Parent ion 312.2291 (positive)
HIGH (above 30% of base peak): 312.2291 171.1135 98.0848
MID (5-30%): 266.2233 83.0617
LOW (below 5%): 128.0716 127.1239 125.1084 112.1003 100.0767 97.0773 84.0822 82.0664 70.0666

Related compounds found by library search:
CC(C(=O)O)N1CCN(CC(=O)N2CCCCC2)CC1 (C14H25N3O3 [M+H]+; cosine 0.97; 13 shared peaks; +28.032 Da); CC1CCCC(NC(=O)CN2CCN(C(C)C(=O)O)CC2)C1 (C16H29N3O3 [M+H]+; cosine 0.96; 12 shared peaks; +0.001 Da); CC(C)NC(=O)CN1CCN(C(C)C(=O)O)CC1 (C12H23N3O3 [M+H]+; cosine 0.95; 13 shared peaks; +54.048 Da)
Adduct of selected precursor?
[M+H]+
Candidate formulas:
C16H29N3O3 (+3.0 ppm), C14H31F2N3S (+3.7 ppm), C11H27F2N7O (-8.6 ppm); 12 CHNOPSFCl formulas within 10 ppm
Neutral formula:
C16H29N3O3
Give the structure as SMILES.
CC1CC(C)CN(C(=O)CN2CCN(C(C)C(=O)O)CC2)C1
Which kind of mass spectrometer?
Bruker timsTOF Pro 2
CE:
20/40/60 eV combined
CCS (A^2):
181.3
